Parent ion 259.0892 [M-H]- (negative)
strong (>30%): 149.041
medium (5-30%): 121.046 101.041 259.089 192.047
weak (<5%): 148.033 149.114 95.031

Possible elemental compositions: C14H13FN2O2 (+1.4 ppm), C11H14F2N2O3 (-3.0 ppm), C9H16N4O3S (+8.3 ppm); 23 CHNOPSFCl formulas within 10 ppm. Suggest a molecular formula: C14H13FN2O2. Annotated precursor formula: C14H12FN2O2-. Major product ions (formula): 192.047 C10H7FNO2-; 149.041 C9H6FO-; 121.046 C8H6F-. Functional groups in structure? amide; nitrile; benzene ring; aryl fluoride. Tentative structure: CC(C#N)CNC(=O)C1=Cc2cc(F)ccc2OC1. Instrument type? Bruker timsTOF Pro 2. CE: stepped 20/40/60 eV. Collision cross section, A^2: 159.2.
